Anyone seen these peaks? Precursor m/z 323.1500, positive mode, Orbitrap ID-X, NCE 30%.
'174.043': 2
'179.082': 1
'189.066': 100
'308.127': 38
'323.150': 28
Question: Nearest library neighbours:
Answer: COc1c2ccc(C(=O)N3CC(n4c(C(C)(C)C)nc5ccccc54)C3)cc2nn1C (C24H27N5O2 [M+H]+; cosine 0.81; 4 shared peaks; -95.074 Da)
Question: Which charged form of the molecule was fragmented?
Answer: [M+H]+
Question: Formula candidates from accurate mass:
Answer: C18H18N4O2 (-0.8 ppm), C15H22ClF3N2 (+1.1 ppm), C12H23ClF4N2O (-2.4 ppm); 20 CHNOPSFCl formulas within 5 ppm
Question: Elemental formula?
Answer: C18H18N4O2
Question: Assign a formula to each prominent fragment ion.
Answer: 308.127 C17H16N4O2+; 189.066 C10H9N2O2+
Question: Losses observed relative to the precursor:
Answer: CH3 (a methyl radical) to 308.127
Question: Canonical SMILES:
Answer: COc1c2ccc(C(=O)N3CCCc4cnccc43)cc2nn1C
